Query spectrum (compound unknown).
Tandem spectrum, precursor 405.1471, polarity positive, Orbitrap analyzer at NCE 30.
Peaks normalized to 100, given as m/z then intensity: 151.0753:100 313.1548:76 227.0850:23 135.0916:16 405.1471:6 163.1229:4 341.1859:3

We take [M+H]+, so the intact neutral weighs 405.1471 - 1.0073 = 404.1398 Da.
My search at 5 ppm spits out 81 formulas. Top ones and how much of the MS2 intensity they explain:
C15H25ClN6O3S +0.2 ppm, 99%
C14H25N6O4PS +0.6 ppm, 99%
C18H26F2N2O2S2 -1.4 ppm, 100%
C20H24N2O5S -1.9 ppm, 100%
C11H26FN6O5PS -2.2 ppm, 100%
Coverage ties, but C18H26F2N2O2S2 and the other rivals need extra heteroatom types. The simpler C20H24N2O5S is right (-1.9 ppm; RDBE 10).
Sub-formulas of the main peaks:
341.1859 C20H25N2O3+, loss of sulfur dioxide (O2S)
313.1548 C18H21N2O3+, loss of C2H4O2S
227.0850 C10H15N2O2S+, loss of C10H10O3
163.1229 C10H15N2+, loss of C10H10O5S
151.0753 C9H11O2+, loss of C11H14N2O3S
135.0916 C8H11N2+, loss of C12H14O5S
Spectrum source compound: COc1ccc(CC(=O)Nc2cc(N3CCCS3(=O)=O)ccc2C)cc1OC, C20H24N2O5S.
